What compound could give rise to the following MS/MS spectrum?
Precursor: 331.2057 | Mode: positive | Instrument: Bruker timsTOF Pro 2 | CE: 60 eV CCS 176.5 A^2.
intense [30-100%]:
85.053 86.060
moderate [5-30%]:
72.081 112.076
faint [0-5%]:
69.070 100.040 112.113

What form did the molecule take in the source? [M+H]+
Formula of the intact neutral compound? C16H30N2O3S
Substructures: amide, tertiary amine
Tentative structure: CN(C)CCN(C(=O)CS(=O)(=O)C1CCCC1)C1CCCC1
